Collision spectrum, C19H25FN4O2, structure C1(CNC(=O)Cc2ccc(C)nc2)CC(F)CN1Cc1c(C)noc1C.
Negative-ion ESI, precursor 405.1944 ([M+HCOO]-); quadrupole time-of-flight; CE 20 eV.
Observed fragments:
- TALL [over 30%]: 339.183 [C19H23N4O2-] / 359.188 [C19H24FN4O2-]
- MEDIUM [5 to 30%]: 106.066 [C7H8N-]
- SHORT [up to 5%]: 230.130 [C13H16N3O-] / 360.184
